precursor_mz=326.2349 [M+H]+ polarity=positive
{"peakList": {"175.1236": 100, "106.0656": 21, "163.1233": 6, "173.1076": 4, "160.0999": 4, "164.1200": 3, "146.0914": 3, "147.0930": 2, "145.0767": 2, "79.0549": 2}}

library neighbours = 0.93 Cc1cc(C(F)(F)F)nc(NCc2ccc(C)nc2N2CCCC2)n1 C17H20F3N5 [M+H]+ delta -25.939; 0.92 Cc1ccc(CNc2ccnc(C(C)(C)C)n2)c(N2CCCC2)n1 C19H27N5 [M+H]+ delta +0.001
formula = C19H27N5
precursor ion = C19H28N5+
groups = pyridine; pyrrolidine; pyrimidine
smiles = Cc1ccc(CNc2nccc(C(C)(C)C)n2)c(N2CCCC2)n1
instrument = Bruker timsTOF Pro 2
collision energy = 40 eV
